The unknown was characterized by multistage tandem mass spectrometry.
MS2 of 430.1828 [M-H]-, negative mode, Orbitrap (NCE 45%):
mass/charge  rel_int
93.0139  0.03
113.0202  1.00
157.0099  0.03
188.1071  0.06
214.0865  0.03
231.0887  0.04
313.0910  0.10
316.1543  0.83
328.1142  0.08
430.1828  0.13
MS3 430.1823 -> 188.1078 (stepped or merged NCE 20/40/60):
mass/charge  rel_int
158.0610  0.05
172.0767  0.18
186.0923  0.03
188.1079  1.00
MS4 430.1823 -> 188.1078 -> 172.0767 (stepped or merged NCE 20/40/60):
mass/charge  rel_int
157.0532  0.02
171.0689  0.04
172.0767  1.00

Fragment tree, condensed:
C24H26F2NO4- -(C12H12F2O3)-> C12H14NO- -(CH4)-> C11H10NO-
1. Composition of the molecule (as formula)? C24H27F2NO4
2. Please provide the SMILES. CC1=C(C(=O)OCC2CCCO2)C(c2ccc(F)c(F)c2)C2=C(CC(C)(C)CC2=O)N1
